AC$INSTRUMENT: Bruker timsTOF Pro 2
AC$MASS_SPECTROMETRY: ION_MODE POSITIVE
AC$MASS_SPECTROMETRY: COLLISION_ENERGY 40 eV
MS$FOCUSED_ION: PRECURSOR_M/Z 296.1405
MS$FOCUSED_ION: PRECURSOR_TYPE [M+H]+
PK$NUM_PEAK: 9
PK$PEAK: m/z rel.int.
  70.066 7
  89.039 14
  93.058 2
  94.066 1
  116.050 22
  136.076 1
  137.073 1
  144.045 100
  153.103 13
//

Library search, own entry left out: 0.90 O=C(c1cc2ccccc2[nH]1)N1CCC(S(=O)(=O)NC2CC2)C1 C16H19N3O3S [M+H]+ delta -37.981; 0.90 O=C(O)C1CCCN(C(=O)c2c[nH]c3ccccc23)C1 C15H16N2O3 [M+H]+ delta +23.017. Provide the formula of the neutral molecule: C17H17N3O2. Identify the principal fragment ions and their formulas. 153.103 C8H13N2O+, 144.045 C9H6NO+, 116.050 C8H6N+, 70.066 C4H8N+. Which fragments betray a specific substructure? 70.066 = pyrrolinium (proline/pyrrolidine immonium). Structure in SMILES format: Cc1cc(C2CCCN2C(=O)c2cc3ccccc3[nH]2)no1.
